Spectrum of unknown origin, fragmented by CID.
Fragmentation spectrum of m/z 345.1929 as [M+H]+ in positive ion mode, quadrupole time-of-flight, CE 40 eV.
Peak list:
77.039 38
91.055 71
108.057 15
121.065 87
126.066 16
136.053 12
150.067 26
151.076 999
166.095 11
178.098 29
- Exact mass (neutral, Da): 344.1848
- Precursor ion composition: C18H25N4O3+
- Product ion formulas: 151.076 C9H11O2+; 121.065 C8H9O+; 91.055 C7H7+; 77.039 C6H5+
- Precursor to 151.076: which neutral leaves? C9H14N4O
- List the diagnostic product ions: 91.055 = benzyl/tropylium, 77.039 = phenyl
- Determine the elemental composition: C18H24N4O3
- What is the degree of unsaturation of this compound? 9
- Suggested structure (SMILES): c1(OC)cc(NC2CCN(Cc3cc(OC)cc(OC)c3)C2)ncn1
